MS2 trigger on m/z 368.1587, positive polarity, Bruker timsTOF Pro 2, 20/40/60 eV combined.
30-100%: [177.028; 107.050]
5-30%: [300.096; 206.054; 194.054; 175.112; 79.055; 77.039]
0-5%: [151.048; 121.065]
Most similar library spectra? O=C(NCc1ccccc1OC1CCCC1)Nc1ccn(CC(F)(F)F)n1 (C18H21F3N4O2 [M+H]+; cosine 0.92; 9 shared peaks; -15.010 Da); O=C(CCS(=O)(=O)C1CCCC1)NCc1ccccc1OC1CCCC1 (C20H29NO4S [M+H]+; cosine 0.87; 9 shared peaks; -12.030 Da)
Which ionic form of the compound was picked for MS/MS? [M+H]+
MolecularFormula: C18H20F3N3O2
Double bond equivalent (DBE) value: 9
What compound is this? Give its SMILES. O=C(NCc1ccccc1OC1CCCC1)c1cnn(CC(F)(F)F)c1
Proposed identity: N-{[2-(cyclopentyloxy)phenyl]methyl}-1-(2,2,2-trifluoroethyl)-1H-pyrazole-4-carboxamide
